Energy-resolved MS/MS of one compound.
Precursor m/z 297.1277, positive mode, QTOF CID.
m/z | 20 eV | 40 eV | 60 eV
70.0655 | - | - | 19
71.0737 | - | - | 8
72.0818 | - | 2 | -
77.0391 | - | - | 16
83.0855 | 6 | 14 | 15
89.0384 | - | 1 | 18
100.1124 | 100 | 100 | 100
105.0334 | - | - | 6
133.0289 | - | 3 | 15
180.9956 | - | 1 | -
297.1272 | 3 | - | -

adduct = [M+H]+
fragments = 100.1124 C6H14N+; 89.0384 C7H5+; 83.0855 C6H11+; 77.0391 C6H5+; 70.0655 C4H8N+
formula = C14H20N2O3S
smiles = c12ccccc1oc(S(=O)(=O)NC(CC)(CC)CN)c2
